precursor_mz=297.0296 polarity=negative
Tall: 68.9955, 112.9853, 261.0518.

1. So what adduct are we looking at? [M+Cl]-
2. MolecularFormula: C9H11FN2O6
3. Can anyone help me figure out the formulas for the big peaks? 261.0518 C9H10FN2O6-
4. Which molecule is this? 5-Fluorouridine
5. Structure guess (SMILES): n1(C2OC(CO)C(O)C2O)cc(F)c(=O)[nH]c1=O
6. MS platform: Orbitrap ID-X
7. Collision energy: stepped or merged NCE 20/45/60
